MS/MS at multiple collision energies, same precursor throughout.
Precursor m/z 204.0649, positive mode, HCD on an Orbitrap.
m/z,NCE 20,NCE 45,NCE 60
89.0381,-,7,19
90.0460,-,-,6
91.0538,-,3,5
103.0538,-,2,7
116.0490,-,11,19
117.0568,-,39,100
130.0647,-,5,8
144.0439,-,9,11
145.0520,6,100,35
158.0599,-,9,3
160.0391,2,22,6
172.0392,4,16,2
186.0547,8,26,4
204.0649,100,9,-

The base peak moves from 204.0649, C11H10NO3+, at the lowest energy to 117.0568, C8H7N+, at the highest.
What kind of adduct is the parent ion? [M+H]+
Q: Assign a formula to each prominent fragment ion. 186.0547 C11H8NO2+, 172.0392 C10H6NO2+, 160.0391 C9H6NO2+, 145.0520 C9H7NO+, 144.0439 C9H6NO+, 117.0568 C8H7N+, 116.0490 C8H6N+
Give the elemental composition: C11H9NO3
Based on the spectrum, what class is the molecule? Organoheterocyclic compounds / Isoquinolines and derivatives
Resolved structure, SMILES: O=C(O)c1cn(C)c(=O)c2ccccc12
